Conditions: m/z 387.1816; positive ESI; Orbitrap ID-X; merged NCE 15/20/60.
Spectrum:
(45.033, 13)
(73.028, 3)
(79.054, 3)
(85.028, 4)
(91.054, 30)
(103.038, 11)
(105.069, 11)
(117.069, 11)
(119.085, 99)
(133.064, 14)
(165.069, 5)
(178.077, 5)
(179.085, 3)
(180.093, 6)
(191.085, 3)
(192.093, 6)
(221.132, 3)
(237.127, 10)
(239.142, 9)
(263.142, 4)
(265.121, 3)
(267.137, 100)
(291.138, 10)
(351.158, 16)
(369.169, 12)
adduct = [M+H]+
formula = C22H26O6
smiles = CCc1ccc(Cc2ccc3c(c2)C2(OC3)OC(CO)C(O)C(O)C2O)cc1
name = Tofogliflozin
